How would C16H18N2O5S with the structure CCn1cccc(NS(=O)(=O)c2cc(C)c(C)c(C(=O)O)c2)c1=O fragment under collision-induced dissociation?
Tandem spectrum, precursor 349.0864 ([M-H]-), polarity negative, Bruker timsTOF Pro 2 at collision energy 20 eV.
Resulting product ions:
137.0721 14
168.0249 3
169.0334 9
201.0349 6
241.1350 8
277.0669 13
305.0973 100
349.0880 41
Ion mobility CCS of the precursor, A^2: 172.7
